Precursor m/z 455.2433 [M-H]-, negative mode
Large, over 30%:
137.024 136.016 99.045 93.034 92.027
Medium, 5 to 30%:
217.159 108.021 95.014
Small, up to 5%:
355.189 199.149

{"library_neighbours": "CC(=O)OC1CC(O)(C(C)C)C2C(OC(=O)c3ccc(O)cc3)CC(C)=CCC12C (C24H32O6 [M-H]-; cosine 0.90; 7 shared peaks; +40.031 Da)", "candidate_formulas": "C22H37ClN4O4 (+0.5 ppm), C27H36O6 (-1.3 ppm), C17H38Cl2N8O2 (+2.4 ppm); 59 CHNOPSFCl formulas within 5 ppm", "formula": "C27H36O6", "precursor_ion": "C27H35O6-", "fragments": "137.024 C7H5O3-, 136.016 C7H4O3-, 99.045 C5H7O2-, 93.034 C6H5O-, 92.027 C6H4O-", "class": "Prenol lipids / Sesquiterpenoids", "np_class": "Terpenoids > Sesquiterpenoids", "smiles": "C(C)(=CC)C(=O)OC1C=C(C)CC(OC(=O)c2ccc(O)cc2)C2C1(C)CCC2(O)C(C)C", "main_genus": "Ferula", "instrument": "Orbitrap ID-X", "collision_energy": "NCE 60%"}
